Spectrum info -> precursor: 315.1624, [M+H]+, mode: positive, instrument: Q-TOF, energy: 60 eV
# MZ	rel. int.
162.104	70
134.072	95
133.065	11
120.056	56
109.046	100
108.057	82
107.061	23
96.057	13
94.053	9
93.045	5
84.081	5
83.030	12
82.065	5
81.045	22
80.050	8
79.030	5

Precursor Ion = C17H20FN4O+
Formula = C17H19FN4O
Smiles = O=C(Cc1cccc(F)c1)NC1CCCN(c2cccnn2)C1
